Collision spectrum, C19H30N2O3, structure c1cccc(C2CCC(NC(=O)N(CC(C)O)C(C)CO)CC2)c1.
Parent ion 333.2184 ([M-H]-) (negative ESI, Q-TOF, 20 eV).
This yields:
Intense, above 30% of base peak: 132.103 [C6H14NO2-]	333.219 [C19H29N2O3-] | Moderate, 5-30%: 114.092 [C6H12NO-]	130.087 [C6H12NO2-]
